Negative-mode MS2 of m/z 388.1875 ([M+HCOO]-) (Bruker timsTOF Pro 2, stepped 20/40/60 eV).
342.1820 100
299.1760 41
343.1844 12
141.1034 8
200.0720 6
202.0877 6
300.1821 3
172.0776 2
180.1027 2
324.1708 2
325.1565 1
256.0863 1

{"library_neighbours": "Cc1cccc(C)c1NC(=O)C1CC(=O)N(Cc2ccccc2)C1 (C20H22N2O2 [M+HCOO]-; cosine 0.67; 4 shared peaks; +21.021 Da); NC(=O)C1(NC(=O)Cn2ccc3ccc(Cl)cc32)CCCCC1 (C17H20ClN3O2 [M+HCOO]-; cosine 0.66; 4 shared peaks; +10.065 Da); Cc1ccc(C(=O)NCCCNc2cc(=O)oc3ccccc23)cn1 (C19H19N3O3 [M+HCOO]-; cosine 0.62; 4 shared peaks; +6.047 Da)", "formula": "C19H25N3O3", "precursor_ion": "C20H26N3O5-", "name": "2-[1-(1-benzyl-5-oxopyrrolidin-3-yl)-N-cyclopentylformamido]acetamide", "smiles": "NC(=O)CN(C(=O)C1CC(=O)N(Cc2ccccc2)C1)C1CCCC1"}
